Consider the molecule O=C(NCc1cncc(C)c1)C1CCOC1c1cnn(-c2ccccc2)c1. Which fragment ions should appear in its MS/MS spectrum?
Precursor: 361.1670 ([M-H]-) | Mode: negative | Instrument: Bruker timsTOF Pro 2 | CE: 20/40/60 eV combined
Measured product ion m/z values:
92.0500 6
183.0928 69
195.0930 15
213.1033 100
361.1684 34
CCS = 188.4
